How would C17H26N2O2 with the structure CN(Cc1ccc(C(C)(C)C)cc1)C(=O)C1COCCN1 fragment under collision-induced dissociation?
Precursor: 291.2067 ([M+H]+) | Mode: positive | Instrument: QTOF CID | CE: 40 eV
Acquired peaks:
147.118	100	C11H15+
132.094	45	C10H12+
86.060	37	C4H8NO+
119.086	30	C9H11+
105.070	21	C8H9+
117.070	14	C9H9+
91.054	5	C7H7+
107.086	4
